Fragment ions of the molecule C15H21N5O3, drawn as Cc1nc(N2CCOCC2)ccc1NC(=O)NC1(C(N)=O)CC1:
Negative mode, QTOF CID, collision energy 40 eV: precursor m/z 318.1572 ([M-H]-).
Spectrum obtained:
192.115; 100
147.081; 84
125.036; 61
134.074; 40
82.030; 18
146.074; 8
99.057; 5
131.048; 4
163.116; 3
